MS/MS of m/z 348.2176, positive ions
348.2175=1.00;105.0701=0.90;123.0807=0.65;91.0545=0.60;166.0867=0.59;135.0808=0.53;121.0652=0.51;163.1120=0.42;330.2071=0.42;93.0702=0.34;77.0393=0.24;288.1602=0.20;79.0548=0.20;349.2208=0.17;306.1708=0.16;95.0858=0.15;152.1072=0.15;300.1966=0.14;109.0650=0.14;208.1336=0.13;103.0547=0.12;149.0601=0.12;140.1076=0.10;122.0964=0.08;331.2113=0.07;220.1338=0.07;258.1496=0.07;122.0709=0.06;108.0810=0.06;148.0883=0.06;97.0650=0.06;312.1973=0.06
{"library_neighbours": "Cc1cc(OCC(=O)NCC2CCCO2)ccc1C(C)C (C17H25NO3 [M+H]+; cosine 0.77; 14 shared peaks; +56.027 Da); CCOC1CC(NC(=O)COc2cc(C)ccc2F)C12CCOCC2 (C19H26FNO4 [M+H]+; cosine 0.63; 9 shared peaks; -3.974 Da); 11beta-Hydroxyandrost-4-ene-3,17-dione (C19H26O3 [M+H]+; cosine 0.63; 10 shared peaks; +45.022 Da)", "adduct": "[M+H]+", "formula": "C20H29NO4", "name": "N-[(1R,3R)-3-hydroxy-7-oxaspiro[3.5]nonan-1-yl]-2-[5-methyl-2-(propan-2-yl)phenoxy]acetamide", "smiles": "c1(C)ccc(C(C)C)c(OCC(=O)NC2CC(O)C23CCOCC3)c1", "instrument": "Bruker timsTOF Pro 2", "collision_energy": "stepped 20/40/60 eV", "ccs": "186.3"}
